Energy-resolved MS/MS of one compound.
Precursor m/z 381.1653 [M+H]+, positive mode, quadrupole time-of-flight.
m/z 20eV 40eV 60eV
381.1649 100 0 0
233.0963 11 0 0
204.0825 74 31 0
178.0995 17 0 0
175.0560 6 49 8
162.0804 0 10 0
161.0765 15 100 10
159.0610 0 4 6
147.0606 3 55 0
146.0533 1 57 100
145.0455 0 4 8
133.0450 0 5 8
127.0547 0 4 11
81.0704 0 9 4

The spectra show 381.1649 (C19H26FN2O3S+) as the strongest signal at low energy, with 146.0533 (C10H7F+) taking its place at high energy.
Identify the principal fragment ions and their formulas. 204.0825 C12H11FNO+; 175.0560 C11H8FO+; 161.0765 C11H10F+; 147.0606 C10H8F+; 146.0533 C10H7F+; 127.0547 C10H7+. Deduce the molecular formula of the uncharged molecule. C19H25FN2O3S. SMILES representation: CS(=O)(=O)C1CCC(NC(=O)N2CC=C(c3ccc(F)cc3)CC2)CC1.
